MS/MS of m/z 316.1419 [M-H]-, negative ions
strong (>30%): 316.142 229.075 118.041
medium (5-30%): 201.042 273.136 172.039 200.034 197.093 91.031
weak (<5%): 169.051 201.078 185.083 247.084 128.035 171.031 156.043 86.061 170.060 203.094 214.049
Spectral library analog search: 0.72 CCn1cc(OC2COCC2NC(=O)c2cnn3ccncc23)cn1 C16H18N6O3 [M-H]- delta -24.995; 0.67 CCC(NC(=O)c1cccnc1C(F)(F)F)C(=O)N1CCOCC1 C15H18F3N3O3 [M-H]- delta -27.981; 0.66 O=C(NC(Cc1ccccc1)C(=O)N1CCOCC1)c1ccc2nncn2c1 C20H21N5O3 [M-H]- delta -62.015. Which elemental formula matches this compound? C15H19N5O3. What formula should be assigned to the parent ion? C15H18N5O3-. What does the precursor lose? C4H9NO (morpholine) to 229.075. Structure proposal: CCC(NC(=O)c1ccc2nncn2c1)C(=O)N1CCOCC1. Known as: N-[1-(morpholin-4-yl)-1-oxobutan-2-yl]-[1,2,4]triazolo[4,3-a]pyridine-6-carboxamide. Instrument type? Bruker timsTOF Pro 2. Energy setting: stepped 20/40/60 eV. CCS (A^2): 177.1.
